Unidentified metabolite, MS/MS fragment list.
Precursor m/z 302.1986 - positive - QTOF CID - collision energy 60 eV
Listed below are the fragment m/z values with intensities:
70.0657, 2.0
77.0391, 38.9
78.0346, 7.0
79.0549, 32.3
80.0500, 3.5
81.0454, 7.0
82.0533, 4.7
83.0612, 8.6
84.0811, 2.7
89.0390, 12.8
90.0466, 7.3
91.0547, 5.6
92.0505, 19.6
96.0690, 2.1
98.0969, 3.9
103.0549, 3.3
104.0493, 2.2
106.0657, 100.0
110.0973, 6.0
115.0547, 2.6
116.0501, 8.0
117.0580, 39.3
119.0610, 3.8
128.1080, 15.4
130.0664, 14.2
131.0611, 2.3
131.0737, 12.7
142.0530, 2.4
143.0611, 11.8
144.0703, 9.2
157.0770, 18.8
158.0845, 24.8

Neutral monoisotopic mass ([M+H]+): 302.1986 - 1.0073 = 301.1913 Da
My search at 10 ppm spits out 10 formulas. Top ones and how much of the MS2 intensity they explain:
C13H24FN5O2 -0.3 ppm, 77%
C14H28N3O2P -2.0 ppm, 76%
C15H28ClN3O -2.5 ppm, 20%
C16H23N5O +3.5 ppm, 90%
C13H27N5OS -7.7 ppm, 57%
Given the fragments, C16H23N5O is the most plausible formula (+3.5 ppm; RDBE 8).
Product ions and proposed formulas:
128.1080 C7H14NO+, loss of C9H10N4
106.0657 C7H8N+, loss of C9H16N4O
92.0505 C6H6N+, loss of C10H18N4O
90.0466 C7H6+, loss of C9H18N5O
89.0390 C7H5+, loss of C9H19N5O
79.0549 C6H7+, loss of C10H17N5O
77.0391 C6H5+, loss of C10H19N5O
Substructures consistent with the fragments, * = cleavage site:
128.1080 *CN1CC(C)OC(C)C1
106.0657 *Cc1cccnc1C
92.0505 *c1cccnc1C
Identified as Cc1ncccc1Cn1cc(CN2CC(C)OC(C)C2)nn1 (molecular formula C16H23N5O).
Exact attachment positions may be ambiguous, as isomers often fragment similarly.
